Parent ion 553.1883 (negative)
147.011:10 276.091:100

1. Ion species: [2M-H]-
2. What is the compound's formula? C11H19NO5S
3. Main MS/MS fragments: 276.091 C11H18NO5S-; 147.011 C5H7O3S-
4. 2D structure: CC(C)S(=O)(=O)CC(=O)N1CCCC(C(=O)O)C1
5. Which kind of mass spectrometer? Bruker timsTOF Pro 2
6. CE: 20 eV
7. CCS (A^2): 221.8
